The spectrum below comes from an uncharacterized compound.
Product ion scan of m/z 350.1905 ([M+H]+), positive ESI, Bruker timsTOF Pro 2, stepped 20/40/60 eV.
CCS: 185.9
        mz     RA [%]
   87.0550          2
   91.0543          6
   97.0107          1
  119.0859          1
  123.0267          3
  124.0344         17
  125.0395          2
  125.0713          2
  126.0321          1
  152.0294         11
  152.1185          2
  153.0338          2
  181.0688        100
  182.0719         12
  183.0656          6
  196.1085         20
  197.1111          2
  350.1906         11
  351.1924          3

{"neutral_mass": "349.1824", "precursor_ion": "C18H28N3O2S+", "formula": "C18H27N3O2S", "smiles": "CCCc1sc(C(=O)N2CCC(N3CCNC3=O)CC2)cc1CC"}
